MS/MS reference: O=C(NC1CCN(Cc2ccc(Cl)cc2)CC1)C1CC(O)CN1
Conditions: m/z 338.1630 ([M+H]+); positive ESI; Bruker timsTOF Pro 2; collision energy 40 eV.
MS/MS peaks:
high [>30%]:
125.016 [C7H6Cl+]
mid [5-30%]:
68.050 [C4H6N+] 86.060 [C4H8NO+] 208.090 [C12H15ClN+] 210.068
low [<5%]:
82.065 [C5H8N+] 89.039 [C7H5+] 112.075 [C6H10NO+] 225.116 [C12H18ClN2+]
Collision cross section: 184.5
